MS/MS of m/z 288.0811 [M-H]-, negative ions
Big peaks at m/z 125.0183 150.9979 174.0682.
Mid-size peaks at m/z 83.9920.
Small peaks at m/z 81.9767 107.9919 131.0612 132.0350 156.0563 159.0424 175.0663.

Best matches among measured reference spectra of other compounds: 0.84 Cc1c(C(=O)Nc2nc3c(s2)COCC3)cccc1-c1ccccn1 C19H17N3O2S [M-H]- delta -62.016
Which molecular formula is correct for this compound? C14H15N3O2S
What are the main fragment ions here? 150.9979 C6H3N2OS-; 125.0183 C5H5N2S-; 83.9920 C3H2NS-; 81.9767 C3NS-
Substructure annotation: amide, pyridine, thiazole
Best-matching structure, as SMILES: CCc1cnccc1C(=O)Nc1nc2c(s1)COCC2
Instrument: Bruker timsTOF Pro 2
Collision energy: 60 eV
CCS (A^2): 169.9
